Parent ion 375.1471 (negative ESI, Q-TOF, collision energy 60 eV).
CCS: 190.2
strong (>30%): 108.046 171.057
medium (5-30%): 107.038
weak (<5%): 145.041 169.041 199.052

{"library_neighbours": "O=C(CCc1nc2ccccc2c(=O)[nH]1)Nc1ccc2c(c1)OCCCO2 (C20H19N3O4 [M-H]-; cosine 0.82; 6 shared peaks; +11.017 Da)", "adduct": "[M-H]-", "formula": "C21H20N4O3", "fragments": "171.057 C10H7N2O-; 108.046 C6H6NO-", "smiles": "N#CCCCOc1cccc(NC(=O)CCc2nc3ccccc3c(=O)[nH]2)c1"}
